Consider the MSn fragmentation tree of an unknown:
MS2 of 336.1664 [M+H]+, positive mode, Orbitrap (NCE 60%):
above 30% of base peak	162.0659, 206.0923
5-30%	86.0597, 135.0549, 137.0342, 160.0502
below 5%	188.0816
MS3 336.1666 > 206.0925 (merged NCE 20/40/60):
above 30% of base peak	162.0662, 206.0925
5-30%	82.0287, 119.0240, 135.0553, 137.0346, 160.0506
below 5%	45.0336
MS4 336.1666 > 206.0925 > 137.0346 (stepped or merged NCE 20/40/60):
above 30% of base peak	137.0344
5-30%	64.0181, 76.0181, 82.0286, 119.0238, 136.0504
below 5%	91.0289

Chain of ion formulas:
C15H22N5O4+ -(C5H10N2O2)-> C10H12N3O2+ -(C4H7N)-> C6H5N2O2+
{"formula": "C15H21N5O4", "smiles": "c1cc(NC(=O)N2CCOC(C(N)=O)C2)cnc1N1CCOCC1", "name": "N4-[6-(morpholin-4-yl)pyridin-3-yl]morpholine-2,4-dicarboxamide"}
